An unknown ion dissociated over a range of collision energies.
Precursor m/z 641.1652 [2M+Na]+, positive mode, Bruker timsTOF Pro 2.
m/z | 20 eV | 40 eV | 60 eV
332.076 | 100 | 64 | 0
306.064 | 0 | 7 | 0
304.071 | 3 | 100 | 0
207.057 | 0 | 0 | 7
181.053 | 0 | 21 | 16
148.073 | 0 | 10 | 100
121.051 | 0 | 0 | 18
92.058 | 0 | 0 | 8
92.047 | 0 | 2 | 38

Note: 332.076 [C10H14F3N5NaOS+] is the top peak at low CE, replaced by 148.073 [C7H11NNaO+] once the energy is high.
fragments	332.076 C10H14F3N5NaOS+, 148.073 C7H11NNaO+, 92.047 C4H7NNa+
formula	C10H14F3N5OS
smiles	CC(Sc1nnnn1CC(F)(F)F)C(=O)N1CCCC1
name	1-(pyrrolidin-1-yl)-2-{[1-(2,2,2-trifluoroethyl)-1H-1,2,3,4-tetrazol-5-yl]sulfanyl}propan-1-one
